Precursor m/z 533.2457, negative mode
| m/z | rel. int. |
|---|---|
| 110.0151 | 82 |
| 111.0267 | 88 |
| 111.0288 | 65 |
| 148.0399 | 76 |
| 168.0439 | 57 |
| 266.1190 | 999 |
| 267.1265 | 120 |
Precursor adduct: [2M-H]-
What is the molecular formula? C14H18FNO3
What's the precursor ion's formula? C28H35F2N2O6-
Connectivity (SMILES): CN(C(=O)c1ccc(O)cc1F)C1CCC(O)CC1
Substance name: 2-fluoro-4-hydroxy-N-methyl-N-[(1r,4r)-4-hydroxycyclohexyl]benzamide
Instrument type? Bruker timsTOF Pro 2
Energy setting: 60 eV
Collision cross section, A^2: 227.9
